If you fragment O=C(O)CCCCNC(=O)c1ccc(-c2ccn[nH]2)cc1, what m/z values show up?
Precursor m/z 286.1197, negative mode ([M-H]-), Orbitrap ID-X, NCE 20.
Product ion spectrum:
s over 30%: [286.1205 [C15H16N3O3-]]
m 5 to 30%: [242.1305 [C14H16N3O-]; 143.0616 [C9H7N2-]]
w up to 5%: [186.0676 [C10H8N3O-]; 268.1099 [C15H14N3O2-]]
